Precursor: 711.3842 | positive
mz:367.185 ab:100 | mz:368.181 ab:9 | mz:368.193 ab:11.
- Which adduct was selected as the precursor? [2M+Na]+
- Top-ranked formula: C17H24N6O2
- Assign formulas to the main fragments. 367.185 C17H24N6NaO2+
- MS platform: Bruker timsTOF Pro 2
- Collision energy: 40 eV
- Collision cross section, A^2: 256.2
